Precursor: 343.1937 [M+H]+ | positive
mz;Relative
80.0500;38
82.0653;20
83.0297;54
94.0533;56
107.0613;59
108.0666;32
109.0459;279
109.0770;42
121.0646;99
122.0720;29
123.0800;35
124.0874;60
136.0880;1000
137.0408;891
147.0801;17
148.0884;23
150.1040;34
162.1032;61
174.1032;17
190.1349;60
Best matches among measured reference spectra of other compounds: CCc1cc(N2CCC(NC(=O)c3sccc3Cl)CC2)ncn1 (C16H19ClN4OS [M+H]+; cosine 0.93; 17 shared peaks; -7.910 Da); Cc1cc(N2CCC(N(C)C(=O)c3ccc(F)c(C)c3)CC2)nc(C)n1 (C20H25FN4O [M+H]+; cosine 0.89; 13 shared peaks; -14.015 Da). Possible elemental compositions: C17H28FN2O2P (-2.4 ppm), C19H23FN4O (+2.4 ppm), C9H24F2N10S (-2.9 ppm), C9H21F3N10O (+3.6 ppm); 41 CHNOPSFCl formulas within 10 ppm. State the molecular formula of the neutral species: C19H23FN4O. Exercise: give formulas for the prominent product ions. 137.0408 C8H6FO+, 124.0874 C6H10N3+, 121.0646 C8H9O+, 109.0459 C7H6F+, 108.0666 C6H8N2+. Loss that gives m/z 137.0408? C11H18N4. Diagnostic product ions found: 109.0459 = fluorobenzyl. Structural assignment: CCc1cc(N2CCC(NC(=O)c3cccc(C)c3F)CC2)ncn1. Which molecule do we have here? N-[1-(6-ethylpyrimidin-4-yl)piperidin-4-yl]-2-fluoro-3-methylbenzamide. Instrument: Bruker timsTOF Pro 2. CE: 60 eV. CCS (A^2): 190.8.
